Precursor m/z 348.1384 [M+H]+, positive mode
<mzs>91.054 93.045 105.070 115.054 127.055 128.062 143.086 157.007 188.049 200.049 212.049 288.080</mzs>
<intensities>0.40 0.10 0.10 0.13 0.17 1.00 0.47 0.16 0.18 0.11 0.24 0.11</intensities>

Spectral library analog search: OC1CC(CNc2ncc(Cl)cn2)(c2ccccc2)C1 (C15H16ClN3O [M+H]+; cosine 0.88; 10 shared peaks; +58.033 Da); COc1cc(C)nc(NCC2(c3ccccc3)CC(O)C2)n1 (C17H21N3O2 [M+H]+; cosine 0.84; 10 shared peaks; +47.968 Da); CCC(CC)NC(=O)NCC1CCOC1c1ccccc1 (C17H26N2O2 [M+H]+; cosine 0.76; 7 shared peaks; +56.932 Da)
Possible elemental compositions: C15H15F2N7O (+1.5 ppm), C17H21N3O3S (+2.2 ppm), C13H27ClFNO4S (-6.4 ppm), C14H23Cl2N5O (+9.1 ppm); 72 CHNOPSFCl formulas within 10 ppm
What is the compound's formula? C17H21N3O3S
Assign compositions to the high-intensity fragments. 143.086 C11H11+; 128.062 C10H8+; 91.054 C7H7+
What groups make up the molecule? alcohol, sulfonamide, benzene ring, pyridine
Enter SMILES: CNS(=O)(=O)c1ccc(NCC2(c3ccccc3)CC(O)C2)nc1
Which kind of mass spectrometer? Bruker timsTOF Pro 2
CE: 40 eV
CCS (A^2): 184.4
